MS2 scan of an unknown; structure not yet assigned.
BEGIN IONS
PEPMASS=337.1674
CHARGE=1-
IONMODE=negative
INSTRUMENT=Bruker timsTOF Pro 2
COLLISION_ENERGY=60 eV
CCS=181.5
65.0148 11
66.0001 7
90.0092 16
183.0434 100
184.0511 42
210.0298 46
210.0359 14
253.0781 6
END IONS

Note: [M-H]- assumed; M = 337.1674 + 1.0073 = 338.1747 Da.
formula_candidates=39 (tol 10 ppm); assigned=C19H22N4O2; error=+1.2 ppm; rdbe=11
Given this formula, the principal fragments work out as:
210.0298 C11H4N3O2-, loss of C8H17N
184.0511 C10H6N3O-, loss of C9H15NO
Which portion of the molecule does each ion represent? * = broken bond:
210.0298 *C(=O)c1c[nH]n2c1nc(=O)c1ccccc12
184.0511 *c1c[nH]n2c1nc(=O)c1ccccc12
Best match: C(=O)(c1c[nH]n2c1nc(=O)c1ccccc12)N1CCCCCC1CC [C19H22N4O2]
